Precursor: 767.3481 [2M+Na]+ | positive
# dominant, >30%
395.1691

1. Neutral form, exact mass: 372.1798
2. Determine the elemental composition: C19H24N4O4
3. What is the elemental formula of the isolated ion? C38H48N8NaO8+
4. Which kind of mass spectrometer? Bruker timsTOF Pro 2
5. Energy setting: 60 eV
6. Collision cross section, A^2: 281.1
